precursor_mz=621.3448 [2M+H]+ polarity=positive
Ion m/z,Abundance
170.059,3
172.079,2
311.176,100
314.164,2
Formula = C19H22N2O2
Fragments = 311.176 C19H23N2O2+, 170.059 C11H8NO+
Smiles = c12ccccc1c(C)c(C(=O)NC1CC3CC(CO)CC31)cn2
Instrument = Bruker timsTOF Pro 2
Collision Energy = stepped 20/40/60 eV
Ccs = 241.0
